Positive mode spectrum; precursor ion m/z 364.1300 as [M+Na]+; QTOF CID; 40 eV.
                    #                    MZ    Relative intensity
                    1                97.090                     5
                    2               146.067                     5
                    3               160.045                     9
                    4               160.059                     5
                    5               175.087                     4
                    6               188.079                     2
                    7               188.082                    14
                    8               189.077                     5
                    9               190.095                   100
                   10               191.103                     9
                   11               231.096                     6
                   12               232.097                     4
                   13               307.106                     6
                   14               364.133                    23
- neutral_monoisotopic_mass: 341.1409
- Which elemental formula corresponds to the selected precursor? C15H23N3NaO4S+
- Exercise: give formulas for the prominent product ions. 190.095 C8H13N3NaO+, 188.082 C10H10N3O+, 97.090 C6H11N+
- Which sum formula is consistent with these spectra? C15H23N3O4S
- Proper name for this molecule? 2-(cyclopentanesulfonyl)-1-[3-(5-methyl-1,2,4-oxadiazol-3-yl)piperidin-1-yl]ethan-1-one
- Enter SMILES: Cc1nc(C2CCCN(C(=O)CS(=O)(=O)C3CCCC3)C2)no1
